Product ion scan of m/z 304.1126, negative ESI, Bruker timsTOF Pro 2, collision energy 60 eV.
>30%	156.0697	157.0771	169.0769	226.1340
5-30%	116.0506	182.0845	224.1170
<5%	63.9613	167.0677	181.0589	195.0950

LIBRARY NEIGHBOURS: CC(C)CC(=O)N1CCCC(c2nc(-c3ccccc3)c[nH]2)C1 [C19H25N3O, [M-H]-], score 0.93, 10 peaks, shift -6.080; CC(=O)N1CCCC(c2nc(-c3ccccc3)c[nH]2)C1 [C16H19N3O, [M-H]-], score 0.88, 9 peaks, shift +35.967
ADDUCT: [M-H]-
FORMULA: C15H19N3O2S
FRAGMENTS: 226.1340 C14H16N3-; 224.1170 C14H14N3-; 182.0845 C12H10N2-; 169.0769 C11H9N2-; 157.0771 C10H9N2-; 156.0697 C10H8N2-; 116.0506 C8H6N-
SMILES: CS(=O)(=O)N1CCCC(c2nc(-c3ccccc3)c[nH]2)C1
